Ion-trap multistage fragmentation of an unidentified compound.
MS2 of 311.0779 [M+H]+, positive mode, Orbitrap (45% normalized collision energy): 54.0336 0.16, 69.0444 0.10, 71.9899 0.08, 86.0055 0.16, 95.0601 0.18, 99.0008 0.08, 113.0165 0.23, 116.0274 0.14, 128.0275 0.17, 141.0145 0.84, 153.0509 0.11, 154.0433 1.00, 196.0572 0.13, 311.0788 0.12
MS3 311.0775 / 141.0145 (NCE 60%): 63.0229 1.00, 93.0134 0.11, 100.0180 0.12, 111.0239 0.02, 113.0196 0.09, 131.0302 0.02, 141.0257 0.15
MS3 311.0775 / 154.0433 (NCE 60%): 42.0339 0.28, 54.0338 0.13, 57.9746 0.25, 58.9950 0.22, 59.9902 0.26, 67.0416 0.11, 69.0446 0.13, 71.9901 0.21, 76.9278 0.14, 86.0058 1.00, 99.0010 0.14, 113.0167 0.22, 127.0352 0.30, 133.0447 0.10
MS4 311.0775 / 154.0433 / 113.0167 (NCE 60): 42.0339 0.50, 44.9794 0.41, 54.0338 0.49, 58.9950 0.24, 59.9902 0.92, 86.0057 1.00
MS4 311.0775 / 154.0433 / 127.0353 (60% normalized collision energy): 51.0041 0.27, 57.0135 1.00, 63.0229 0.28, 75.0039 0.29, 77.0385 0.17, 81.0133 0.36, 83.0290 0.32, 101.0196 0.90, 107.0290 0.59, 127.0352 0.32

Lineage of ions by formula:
C13H13F2N4OS+, minus C6H10N4S gives C7H3F2O+
C13H13F2N4OS+, minus C7H5F2NO gives C6H8N3S+, minus C2H3N gives C4H5N2S+
Formula	C13H12F2N4OS
Smiles	c1ccc(F)c(C(=O)NC2CN(c3nnc(C)s3)C2)c1F
Name	2,6-Difluoro-N-[1-(5-methyl-1,3,4-thiadiazol-2-yl)azetidin-3-yl]benzamide
